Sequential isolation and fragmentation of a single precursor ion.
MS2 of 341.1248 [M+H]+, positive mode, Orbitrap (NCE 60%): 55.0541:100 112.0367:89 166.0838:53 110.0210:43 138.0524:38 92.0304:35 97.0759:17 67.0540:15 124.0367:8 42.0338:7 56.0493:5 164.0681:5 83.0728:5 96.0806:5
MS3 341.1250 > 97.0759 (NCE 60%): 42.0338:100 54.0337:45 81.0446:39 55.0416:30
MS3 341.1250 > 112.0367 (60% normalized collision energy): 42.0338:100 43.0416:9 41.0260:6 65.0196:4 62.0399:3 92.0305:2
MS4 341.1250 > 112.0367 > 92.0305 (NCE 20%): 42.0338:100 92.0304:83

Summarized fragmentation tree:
C12H20F3N4O2S+ -(C7H11F3N2O2S)-> C5H9N2+
C12H20F3N4O2S+ -(C9H15N3O2S)-> C3H5F3N+ -(FH)-> C3H4F2N+
Deduce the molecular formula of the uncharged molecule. C12H19F3N4O2S
Proposed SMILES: Cc1cnn(C)c1S(=O)(=O)NC1CCN(CC(F)(F)F)CC1
